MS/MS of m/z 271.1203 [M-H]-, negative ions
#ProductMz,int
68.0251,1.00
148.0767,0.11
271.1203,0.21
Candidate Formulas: C14H16N4O2 (+0.9 ppm), C9H19F3N4S (-2.5 ppm), C11H17FN4O3 (-3.3 ppm), C9H17ClN8 (+4.1 ppm); 9 CHNOPSFCl formulas within 5 ppm
Formula: C14H16N4O2
Fragments: 148.0767 C9H10NO-; 68.0251 C2H2N3-
Rdbe: 9
Groups: amide; phenol; benzene ring
Smiles: c1ncnn1C(C)C(=O)N1CCCc2cccc(O)c21
Instrument: Orbitrap ID-X
Collision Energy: NCE 15%
